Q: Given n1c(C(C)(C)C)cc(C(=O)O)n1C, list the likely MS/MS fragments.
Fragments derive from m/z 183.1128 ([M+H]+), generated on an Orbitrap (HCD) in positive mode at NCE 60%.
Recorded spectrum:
+++ over 30% | 57.0696, 41.0384
++ 5 to 30% | 167.0813, 153.0655, 127.0498, 123.0913, 109.0393, 83.0600, 56.0492, 42.0337
